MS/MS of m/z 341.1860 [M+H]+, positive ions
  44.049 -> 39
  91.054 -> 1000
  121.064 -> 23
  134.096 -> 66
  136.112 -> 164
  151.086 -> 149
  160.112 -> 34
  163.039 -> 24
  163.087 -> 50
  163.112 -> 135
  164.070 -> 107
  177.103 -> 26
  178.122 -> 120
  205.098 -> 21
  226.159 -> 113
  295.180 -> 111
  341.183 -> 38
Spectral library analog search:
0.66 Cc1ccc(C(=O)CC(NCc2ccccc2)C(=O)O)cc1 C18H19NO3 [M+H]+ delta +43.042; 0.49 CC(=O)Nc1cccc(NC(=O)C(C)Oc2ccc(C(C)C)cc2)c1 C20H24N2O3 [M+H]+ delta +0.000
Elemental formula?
C20H24N2O3
Calculated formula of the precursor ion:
C20H25N2O3+
Major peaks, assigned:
178.122 C11H16NO+, 136.112 C9H14N+, 91.054 C7H7+
Which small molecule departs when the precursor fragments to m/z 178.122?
C9H9NO2
Are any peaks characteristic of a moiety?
91.054 = benzyl/tropylium
Please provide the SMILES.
CCc1cccc(C)c1NC(=O)CC(NCc1ccccc1)C(=O)O
Which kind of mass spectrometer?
Orbitrap ID-X
Collision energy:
NCE 30%
